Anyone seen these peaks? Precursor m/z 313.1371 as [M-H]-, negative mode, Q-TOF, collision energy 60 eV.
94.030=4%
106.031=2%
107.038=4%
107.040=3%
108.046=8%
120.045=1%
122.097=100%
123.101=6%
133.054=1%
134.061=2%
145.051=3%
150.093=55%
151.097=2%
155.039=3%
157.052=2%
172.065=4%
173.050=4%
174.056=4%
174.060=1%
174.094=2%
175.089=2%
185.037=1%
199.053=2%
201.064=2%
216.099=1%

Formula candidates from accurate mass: C15H20F2N2O3 (+0.6 ppm), C9H22N4O8 (+2.0 ppm), C20H23ClO (+2.0 ppm), C21H18N2O (+7.8 ppm); 40 CHNOPSFCl formulas within 10 ppm
Write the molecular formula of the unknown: C15H20F2N2O3
Write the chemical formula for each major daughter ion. 122.097 C8H12N-; 108.046 C6H6NO-; 94.030 C5H4NO-
Structure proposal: CC(C)Cc1cc(C(=O)N2CC(F)(F)CC2CO)cc(O)n1
